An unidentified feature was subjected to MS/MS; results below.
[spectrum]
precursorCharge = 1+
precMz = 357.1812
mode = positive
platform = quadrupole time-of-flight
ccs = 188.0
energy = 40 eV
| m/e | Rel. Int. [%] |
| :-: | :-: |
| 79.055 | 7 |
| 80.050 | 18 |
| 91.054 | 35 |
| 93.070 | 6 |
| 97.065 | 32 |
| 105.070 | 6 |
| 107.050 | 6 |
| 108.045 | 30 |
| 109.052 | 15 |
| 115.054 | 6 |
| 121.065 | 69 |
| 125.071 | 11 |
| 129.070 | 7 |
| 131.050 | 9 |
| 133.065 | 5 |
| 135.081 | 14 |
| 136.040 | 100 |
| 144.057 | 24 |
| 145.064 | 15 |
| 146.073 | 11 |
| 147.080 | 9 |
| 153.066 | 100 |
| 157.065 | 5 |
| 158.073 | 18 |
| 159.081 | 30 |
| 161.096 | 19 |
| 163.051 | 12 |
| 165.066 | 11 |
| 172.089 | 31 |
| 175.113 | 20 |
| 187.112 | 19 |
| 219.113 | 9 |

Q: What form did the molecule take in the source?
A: [M+H]+
Q: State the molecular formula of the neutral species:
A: C20H24N2O4
Q: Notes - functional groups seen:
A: amide, methoxy, benzene ring, pyridine
Q: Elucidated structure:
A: COc1ccccc1C1(CNC(=O)c2ccn(C)c(=O)c2)CCOCC1
